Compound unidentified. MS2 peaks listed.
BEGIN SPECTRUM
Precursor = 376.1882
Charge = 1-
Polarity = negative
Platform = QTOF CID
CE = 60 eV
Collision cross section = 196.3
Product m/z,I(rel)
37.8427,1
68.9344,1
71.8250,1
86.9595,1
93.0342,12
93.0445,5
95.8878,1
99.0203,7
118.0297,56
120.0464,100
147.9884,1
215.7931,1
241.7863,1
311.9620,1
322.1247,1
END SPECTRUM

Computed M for [M-H]-: 376.1882 + 1.0073 = 377.1955
Taking C19H27N3O5 from the 57 candidates at 10 ppm (+1.1 ppm error, RDBE 8).
Fragment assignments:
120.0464 C7H6NO-, loss of C12H20N2O4
118.0297 C7H4NO-, loss of C12H22N2O4
99.0203 C3H3N2O2-, loss of C16H23NO3
93.0445 C5H5N2-, loss of C14H21NO5
93.0342 C6H5O-, loss of C13H21N3O4
Q: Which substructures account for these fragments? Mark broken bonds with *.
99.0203 *NC(=O)CNC(*)=O
93.0342 *Oc1ccccc1*
The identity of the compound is CCOCC1CN(C(=O)NCC(=O)NC2CCOc3ccccc32)CCO1, formula C19H27N3O5.
